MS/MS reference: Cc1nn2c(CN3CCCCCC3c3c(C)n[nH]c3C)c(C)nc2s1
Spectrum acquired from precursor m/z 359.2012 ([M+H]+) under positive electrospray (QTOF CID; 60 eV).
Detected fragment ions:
Product m/z: 83.991,84.998,98.006,125.017,166.044,173.096
int: 0.14,0.04,0.04,0.16,1.00,0.04
assignment: -,-,-,-,C7H8N3S+,-
CCS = 266.5
